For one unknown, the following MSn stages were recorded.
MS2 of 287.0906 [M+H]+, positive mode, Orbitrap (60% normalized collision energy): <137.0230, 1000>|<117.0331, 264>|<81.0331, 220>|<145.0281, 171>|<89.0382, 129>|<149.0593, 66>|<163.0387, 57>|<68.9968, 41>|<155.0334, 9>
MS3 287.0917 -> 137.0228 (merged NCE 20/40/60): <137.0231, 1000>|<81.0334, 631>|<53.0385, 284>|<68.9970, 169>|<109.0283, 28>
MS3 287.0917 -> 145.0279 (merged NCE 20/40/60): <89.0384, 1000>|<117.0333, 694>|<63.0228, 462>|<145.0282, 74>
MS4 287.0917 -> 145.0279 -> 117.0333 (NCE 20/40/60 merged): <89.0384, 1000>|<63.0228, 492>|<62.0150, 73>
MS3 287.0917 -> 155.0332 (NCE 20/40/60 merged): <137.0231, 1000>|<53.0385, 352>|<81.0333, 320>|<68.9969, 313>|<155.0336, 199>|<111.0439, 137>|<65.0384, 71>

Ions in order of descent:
C16H15O5+ -(C9H10O2)-> C7H5O3+
C16H15O5+ -(C7H10O3)-> C9H5O2+ -(CO)-> C8H5O+
{"formula": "C16H14O5", "smiles": "COc1cc(C=CC(=O)c2ccc(O)cc2O)ccc1O", "name": "Homobutein", "main_family": "Fabaceae"}
